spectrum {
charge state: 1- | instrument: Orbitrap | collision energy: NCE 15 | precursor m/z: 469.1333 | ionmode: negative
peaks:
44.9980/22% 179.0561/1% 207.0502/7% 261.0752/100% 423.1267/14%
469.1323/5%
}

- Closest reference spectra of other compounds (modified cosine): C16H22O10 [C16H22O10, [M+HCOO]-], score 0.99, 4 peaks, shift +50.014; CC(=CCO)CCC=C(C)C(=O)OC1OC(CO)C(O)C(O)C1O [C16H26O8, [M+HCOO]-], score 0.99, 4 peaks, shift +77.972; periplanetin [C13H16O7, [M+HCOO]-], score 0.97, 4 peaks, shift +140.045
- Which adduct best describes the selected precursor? [M+HCOO]-
- Neutral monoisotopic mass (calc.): 424.1369
- Formula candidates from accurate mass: C17H16N10O4 (-1.2 ppm), C18H17FN10S (+2.0 ppm), C20H24O10 (-4.4 ppm); 114 CHNOPSFCl formulas within 5 ppm
- Predicted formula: C20H24O10
- Sum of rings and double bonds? 9
- Which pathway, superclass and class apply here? Shikimates and Phenylpropanoids; Coumarins
- Which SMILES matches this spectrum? CC(C)(O)C1Cc2cc3ccc(=O)oc3c(OC3OC(CO)C(O)C(O)C3O)c2O1
- Name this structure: Rutarin
- Family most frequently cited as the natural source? Rutaceae
